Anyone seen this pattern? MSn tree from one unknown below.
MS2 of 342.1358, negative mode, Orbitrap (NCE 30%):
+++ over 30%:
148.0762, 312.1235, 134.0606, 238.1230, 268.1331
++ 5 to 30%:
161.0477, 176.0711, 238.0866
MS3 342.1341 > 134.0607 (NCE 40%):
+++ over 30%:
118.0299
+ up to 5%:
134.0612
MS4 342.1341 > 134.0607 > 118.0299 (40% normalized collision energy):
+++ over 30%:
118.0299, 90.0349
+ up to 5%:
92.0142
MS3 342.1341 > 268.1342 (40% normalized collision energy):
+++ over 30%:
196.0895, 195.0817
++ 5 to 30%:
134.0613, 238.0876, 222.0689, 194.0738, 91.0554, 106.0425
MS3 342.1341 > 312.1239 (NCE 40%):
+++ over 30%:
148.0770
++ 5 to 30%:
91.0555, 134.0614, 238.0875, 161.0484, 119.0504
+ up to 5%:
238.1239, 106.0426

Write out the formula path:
C19H20NO5- -(C11H12O4)-> C8H8NO- -(CH4)-> C7H4NO-
C19H20NO5- -(C2H2O3)-> C17H18NO2-
C19H20NO5- -(CH2O)-> C18H18NO4-
Ionization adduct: [M-H]-. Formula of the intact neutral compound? C19H21NO5. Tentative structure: COc1ccc(C(CO)N(C)C(=O)c2cc(C(=O)O)ccc2C)cc1.
